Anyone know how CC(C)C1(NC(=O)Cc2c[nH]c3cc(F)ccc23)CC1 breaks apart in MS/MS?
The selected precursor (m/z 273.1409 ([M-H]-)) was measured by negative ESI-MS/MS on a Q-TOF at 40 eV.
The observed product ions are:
146.0408:100[C9H5FN-] 148.0566:72[C9H7FN-] 126.0342:11[C9H4N-] 134.0401:7[C8H5FN-] 273.1421:4[C16H18FN2O-]
